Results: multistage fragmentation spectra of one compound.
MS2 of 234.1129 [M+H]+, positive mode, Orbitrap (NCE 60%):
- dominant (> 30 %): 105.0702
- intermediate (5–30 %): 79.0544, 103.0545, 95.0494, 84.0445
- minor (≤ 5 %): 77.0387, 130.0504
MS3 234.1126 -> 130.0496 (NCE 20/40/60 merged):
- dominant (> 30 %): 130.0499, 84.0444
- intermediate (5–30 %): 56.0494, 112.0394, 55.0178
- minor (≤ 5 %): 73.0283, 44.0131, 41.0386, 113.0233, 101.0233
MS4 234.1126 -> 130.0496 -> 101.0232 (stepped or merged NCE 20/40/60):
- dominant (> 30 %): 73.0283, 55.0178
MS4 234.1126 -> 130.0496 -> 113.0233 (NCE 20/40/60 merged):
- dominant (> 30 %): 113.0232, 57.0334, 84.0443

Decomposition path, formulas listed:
C13H16NO3+ -(C8H8)-> C5H8NO3+ -(CH3N)-> C4H5O3+
C13H16NO3+ -(C8H8)-> C5H8NO3+ -(H3N)-> C5H5O3+
{"formula": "C13H15NO3", "smiles": "c1ccccc1C(C)N1CC(C(=O)O)CC1=O"}
